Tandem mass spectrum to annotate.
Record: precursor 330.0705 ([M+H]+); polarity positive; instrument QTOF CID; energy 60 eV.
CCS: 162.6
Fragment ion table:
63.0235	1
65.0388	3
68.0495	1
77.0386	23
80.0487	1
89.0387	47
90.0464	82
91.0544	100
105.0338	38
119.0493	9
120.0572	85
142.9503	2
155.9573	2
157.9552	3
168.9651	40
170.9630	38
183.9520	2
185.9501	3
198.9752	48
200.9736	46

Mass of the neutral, [M+H]+ basis: 330.0705 - 1.0073 = 329.0632 Da
The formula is C14H20BrNO3 (+1.7 ppm, RDBE 5).
Assigned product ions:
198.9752 C8H8BrO+, loss of C6H13NO2
168.9651 C7H6Br+, loss of C7H15NO3
120.0572 C8H8O+, loss of C6H13BrNO2
119.0493 C8H7O+, loss of C6H14BrNO2
105.0338 C7H5O+, loss of C7H16BrNO2
91.0544 C7H7+, loss of C7H14BrNO3; benzyl/tropylium
90.0464 C7H6+, loss of C7H15BrNO3
89.0387 C7H5+, loss of C7H16BrNO3
77.0386 C6H5+, loss of C8H16BrNO3; phenyl
Substructures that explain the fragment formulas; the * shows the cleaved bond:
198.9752 *Cc1cc(OC)ccc1Br
168.9651 *Cc1cc(*)ccc1Br
120.0572 *Cc1cc(OC)ccc1*
119.0493 *Cc1cc(OC)ccc1*
All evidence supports C14H20BrNO3 with the connectivity COc1ccc(Br)c(CN2CC(OC)CC2CO)c1.
